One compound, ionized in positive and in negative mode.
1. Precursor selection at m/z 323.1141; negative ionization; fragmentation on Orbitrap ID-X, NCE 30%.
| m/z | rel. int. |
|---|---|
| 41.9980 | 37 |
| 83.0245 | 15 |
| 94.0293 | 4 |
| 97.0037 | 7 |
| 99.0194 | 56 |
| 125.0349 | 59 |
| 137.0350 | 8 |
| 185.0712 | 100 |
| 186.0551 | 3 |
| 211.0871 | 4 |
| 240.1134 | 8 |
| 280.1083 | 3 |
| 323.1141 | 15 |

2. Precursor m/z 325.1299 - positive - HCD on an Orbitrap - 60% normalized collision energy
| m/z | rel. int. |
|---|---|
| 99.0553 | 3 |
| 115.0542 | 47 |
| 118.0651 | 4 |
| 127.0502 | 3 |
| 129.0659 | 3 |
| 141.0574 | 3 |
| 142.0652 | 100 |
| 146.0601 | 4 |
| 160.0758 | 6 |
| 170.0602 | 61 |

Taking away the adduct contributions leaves 324.1214 from 323.1141 as [M-H]-, 324.1226 from 325.1299 as [M+H]+.
Question: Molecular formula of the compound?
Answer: C17H16N4O3
Question: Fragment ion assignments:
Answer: from the [M-H]- precursor, 185.0712 C11H9N2O-, 125.0349 C5H5N2O2-, 99.0194 C3H3N2O2-, 83.0245 C3H3N2O-, 41.9980 CNO-
Question: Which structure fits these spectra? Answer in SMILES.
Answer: O=C(c1ccc(-n2cccc2)cc1)N1CC(N2C(=O)CNC2=O)C1
